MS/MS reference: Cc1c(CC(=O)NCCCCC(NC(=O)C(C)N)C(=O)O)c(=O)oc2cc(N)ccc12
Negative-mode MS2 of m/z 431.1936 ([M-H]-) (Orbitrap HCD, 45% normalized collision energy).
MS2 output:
strong (>30%): 172.145 [C8H18N3O-] 188.071 [C11H10NO2-] 216.135 [C9H18N3O3-]
medium (5-30%): 145.098 [C6H13N2O2-] 146.061 [C9H8NO-]
weak (<5%): 41.998 [CNO-] 87.056 [C3H7N2O-] 98.024 [C4H4NO2-] 198.124 [C9H16N3O2-] 242.114 [C10H16N3O4-]
